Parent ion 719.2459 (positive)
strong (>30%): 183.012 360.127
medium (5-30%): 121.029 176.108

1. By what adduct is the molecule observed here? [2M+H]+
2. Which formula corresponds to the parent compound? C19H21NO4S
3. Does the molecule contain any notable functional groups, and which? amide, sulfone, methoxy, benzene ring
4. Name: 3-(4-methanesulfonylbenzoyl)-7-methoxy-2,3,4,5-tetrahydro-1H-3-benzazepine
5. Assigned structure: COc1ccc2c(c1)CCN(C(=O)c1ccc(S(C)(=O)=O)cc1)CC2
6. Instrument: Bruker timsTOF Pro 2
7. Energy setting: 60 eV
8. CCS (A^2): 250.5
